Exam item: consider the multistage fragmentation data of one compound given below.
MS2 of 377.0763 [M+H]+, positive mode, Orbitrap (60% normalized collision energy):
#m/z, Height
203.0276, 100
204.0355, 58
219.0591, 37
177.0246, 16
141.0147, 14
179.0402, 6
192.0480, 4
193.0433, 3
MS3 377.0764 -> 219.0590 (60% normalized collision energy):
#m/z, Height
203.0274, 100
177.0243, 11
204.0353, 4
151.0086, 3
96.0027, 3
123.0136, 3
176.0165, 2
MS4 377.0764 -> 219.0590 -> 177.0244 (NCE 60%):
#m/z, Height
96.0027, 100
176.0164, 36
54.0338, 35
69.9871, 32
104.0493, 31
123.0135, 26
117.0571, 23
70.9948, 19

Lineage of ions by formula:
C18H15F2N2O3S+ -(C7H4F2O2)-> C11H11N2OS+ -(C2H4N)-> C9H7NOS+
FORMULA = C18H14F2N2O3S
SMILES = COc1cccc2sc(N3CC(OC(=O)c4c(F)cccc4F)C3)nc12
